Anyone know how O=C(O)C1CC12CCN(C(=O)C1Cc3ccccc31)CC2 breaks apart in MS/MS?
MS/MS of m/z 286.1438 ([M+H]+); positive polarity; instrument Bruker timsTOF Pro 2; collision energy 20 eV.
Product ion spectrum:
* 105.0704 -> 6 C8H9+
* 136.0759 -> 6 C8H10NO+
* 154.0866 -> 17 C8H12NO2+
* 160.0762 -> 25 C10H10NO+
* 240.1384 -> 10 C16H18NO+
* 258.1491 -> 100 C16H20NO2+
* 268.1334 -> 25 C17H18NO2+
* 286.1442 -> 50 C17H20NO3+
